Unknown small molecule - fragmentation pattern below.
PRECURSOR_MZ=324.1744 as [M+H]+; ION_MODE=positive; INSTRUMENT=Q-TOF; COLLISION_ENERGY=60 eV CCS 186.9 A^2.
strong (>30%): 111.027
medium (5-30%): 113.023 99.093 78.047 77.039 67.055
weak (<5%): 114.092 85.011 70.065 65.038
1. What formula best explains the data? C16H25N3O2S
2. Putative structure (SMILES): CC(C)C(=O)N1CCN(CC(=O)NC(C)c2cccs2)CC1
3. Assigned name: 2-[4-(2-methylpropanoyl)piperazin-1-yl]-N-[1-(thiophen-2-yl)ethyl]acetamide
